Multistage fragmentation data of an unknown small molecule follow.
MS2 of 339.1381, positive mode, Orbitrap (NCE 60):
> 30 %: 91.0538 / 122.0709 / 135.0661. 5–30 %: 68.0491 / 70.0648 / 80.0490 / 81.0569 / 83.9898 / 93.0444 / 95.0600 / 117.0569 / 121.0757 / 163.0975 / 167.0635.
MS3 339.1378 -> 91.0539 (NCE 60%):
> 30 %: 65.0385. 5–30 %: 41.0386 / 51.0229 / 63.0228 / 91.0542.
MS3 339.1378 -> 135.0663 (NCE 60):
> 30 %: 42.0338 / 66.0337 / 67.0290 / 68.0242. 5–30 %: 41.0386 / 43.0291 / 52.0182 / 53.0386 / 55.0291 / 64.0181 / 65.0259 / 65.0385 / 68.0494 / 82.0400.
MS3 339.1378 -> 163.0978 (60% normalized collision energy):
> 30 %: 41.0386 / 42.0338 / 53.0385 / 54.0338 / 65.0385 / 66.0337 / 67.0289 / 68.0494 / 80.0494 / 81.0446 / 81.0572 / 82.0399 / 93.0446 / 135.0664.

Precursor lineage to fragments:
C17H19N6S+ -(C10H12N6S)-> C7H7+
Question: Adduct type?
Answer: [M+H]+
Question: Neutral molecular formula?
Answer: C17H18N6S
Question: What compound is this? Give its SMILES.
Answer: CCCc1cc(-c2nn3c(Cc4ccccc4)nnc3s2)n(C)n1
